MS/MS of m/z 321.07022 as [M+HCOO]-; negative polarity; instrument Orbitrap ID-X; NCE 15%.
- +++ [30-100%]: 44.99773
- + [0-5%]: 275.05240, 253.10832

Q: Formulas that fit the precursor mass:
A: C9H8N8O3 (+0.3 ppm), C11H11F3N2O3 (-0.6 ppm), C7H10F2N8S (+1.1 ppm); 19 CHNOPSFCl formulas within 5 ppm
Q: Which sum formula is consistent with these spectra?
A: C11H11F3N2O3
Q: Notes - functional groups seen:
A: amide; alcohol; pyridine; trifluoromethyl
Q: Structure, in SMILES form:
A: O=C(c1ccnc(OCC(F)(F)F)c1)N1CC(O)C1
